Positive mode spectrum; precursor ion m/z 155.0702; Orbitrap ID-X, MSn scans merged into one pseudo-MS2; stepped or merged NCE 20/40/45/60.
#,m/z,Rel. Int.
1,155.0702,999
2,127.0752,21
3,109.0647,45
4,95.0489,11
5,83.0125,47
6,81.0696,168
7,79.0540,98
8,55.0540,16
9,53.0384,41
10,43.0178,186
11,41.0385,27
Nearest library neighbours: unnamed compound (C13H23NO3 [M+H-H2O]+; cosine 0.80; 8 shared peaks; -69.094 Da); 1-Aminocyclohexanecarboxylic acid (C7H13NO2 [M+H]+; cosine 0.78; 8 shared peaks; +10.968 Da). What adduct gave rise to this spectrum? [M+H]+. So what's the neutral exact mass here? 154.0630. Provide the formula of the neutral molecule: C8H10O3. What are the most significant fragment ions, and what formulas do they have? 109.0647 C7H9O+; 81.0696 C6H9+; 79.0540 C6H7+. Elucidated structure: Cc1oc(=O)c(C)c(O)c1C.
